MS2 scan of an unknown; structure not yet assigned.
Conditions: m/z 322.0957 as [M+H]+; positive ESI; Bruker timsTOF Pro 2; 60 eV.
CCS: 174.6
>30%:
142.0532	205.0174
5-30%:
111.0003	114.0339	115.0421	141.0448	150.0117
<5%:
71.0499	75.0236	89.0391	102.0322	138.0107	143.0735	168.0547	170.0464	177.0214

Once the [M+H]+ adduct is accounted for, M = 322.0957 - 1.0073 = 321.0884 Da.
There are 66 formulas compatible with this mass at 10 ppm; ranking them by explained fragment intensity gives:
C15H16ClN3O3 +1.3 ppm, 100%
C14H16N3O4P +1.8 ppm, 100%
C13H12FN5O4 +3.4 ppm, 100%
C13H15N5O3S -3.5 ppm, 100%
Fragment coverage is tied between C15H16ClN3O3 and C14H16N3O4P; the assignment is C15H16ClN3O3 (+1.3 ppm, RDBE 9).
Sub-formulas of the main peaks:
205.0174 C10H6ClN2O+, loss of C5H11NO2
142.0532 C9H6N2+, loss of C6H11ClNO3
141.0448 C9H5N2+, loss of C6H12ClNO3
111.0003 C6H4Cl+, loss of C9H13N3O3
75.0236 C6H3+, loss of C9H14ClN3O3
For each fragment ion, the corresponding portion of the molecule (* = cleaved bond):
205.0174 *C(=O)c1ccn(-c2ccc(Cl)cc2)n1
142.0532 *c1ccc(-n2ccc(*)n2)cc1
141.0448 *c1ccc(-n2ccc(*)n2)cc1
111.0003 *c1ccc(Cl)cc1
Answer: C15H16ClN3O3, N(C(=O)c1ccn(-c2ccc(Cl)cc2)n1)C1(CO)CCOC1
